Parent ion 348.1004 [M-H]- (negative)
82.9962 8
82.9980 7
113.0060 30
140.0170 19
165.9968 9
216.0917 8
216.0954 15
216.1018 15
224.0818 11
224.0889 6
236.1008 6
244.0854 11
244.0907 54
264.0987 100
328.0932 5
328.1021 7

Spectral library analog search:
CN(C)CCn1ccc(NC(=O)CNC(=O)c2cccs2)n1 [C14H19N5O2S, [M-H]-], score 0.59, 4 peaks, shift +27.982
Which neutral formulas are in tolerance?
C14H18F3N3O2S (+1.4 ppm), C9H25ClN5O3PS (-7.9 ppm), C11H22F3N3O2S2 (-8.2 ppm), C10H25Cl2N5O2S (-8.4 ppm), C12H12FN9O3 (+8.5 ppm); 88 CHNOPSFCl formulas within 10 ppm
Neutral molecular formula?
C14H18F3N3O2S
What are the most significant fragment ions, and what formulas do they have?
244.0907 C10H12F2N3O2-; 140.0170 C6H6NOS-; 113.0060 C5H5OS-
Structural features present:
amide; tertiary amine; pyrrolidine; thiophene; trifluoromethyl
Resolved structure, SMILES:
O=C(CNC(=O)c1ccsc1)NCC1CCN(CC(F)(F)F)C1
MS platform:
Bruker timsTOF Pro 2
CE:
40 eV
CCS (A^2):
171.8
